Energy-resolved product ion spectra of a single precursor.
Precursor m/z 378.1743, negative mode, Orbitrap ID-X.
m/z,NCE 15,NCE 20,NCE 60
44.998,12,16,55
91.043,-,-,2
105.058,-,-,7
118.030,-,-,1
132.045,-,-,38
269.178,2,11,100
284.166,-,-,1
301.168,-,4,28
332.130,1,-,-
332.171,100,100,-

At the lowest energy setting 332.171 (C19H26NO2S-) is the base peak; at the highest, 269.178 (C18H23NO-) is.
ADDUCT	[M+HCOO]-
FRAGMENTS	332.171 C19H26NO2S-, 269.178 C18H23NO-, 132.045 C8H6NO-
FORMULA	C19H27NO2S
SMILES	C[S+]([O-])Cc1cccc(NC(=O)C2CCC3CCCCC3C2)c1
